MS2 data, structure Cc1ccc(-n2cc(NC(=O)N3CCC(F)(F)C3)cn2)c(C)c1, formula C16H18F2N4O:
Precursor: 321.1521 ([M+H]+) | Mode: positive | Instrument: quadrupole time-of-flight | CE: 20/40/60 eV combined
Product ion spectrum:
moz: [103.0549, 105.0706, 117.0578, 132.0814, 134.0417, 144.0737, 159.0921, 171.0869, 172.0634, 186.1024, 187.0892, 199.0746, 214.0981, 321.1530]
height: [4, 4, 4, 5, 8, 19, 8, 19, 6, 4, 6, 21, 100, 55]
ann: [null, null, null, null, "C5H6F2NO+", null, "C10H11N2+", null, null, "C11H12N3+", null, "C11H9N3O+", "C12H12N3O+", "C16H19F2N4O+"]
CCS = 182.2
